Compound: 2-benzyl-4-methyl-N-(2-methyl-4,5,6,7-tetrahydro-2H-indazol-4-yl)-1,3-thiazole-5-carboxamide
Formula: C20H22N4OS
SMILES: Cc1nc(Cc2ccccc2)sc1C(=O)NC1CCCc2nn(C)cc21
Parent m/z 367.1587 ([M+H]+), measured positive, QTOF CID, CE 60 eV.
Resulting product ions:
67.055 (4.5), 77.039 (14.5), 80.050 (4.7), 91.055 (45.3), 93.058 (13.7)
94.066 (38.3), 95.061 (11.0), 106.066 (4.0), 108.082 (14.8), 118.066 (4.9)
119.061 (11.1), 120.068 (15.7), 133.077 (5.0), 135.092 (100.0), 148.035 (4.6)
188.054 (11.6)
Ion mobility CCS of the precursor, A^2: 200.9
